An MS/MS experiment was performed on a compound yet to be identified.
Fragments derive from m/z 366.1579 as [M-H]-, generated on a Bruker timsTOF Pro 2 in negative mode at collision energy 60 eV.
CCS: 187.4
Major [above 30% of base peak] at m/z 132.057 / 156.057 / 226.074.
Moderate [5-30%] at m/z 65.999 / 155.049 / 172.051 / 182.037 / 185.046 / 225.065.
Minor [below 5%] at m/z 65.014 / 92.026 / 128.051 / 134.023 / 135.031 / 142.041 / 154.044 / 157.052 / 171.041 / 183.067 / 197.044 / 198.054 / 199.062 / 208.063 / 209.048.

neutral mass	367.1644
precursor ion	C19H20N5O3-
fragments	226.074 C11H8N5O-, 183.067 C10H7N4-, 135.031 C5H3N4O-
formula	C19H21N5O3
rdbe	12
groups	amide; benzene ring; pyrazole; pyrimidine
smiles	CC(C)C1OCCC1C(=O)Nc1ccccc1-n1ncc2c(=O)[nH]cnc21
name	N-(2-{4-oxo-1H,4H,5H-pyrazolo[3,4-d]pyrimidin-1-yl}phenyl)-2-(propan-2-yl)oxolane-3-carboxamide
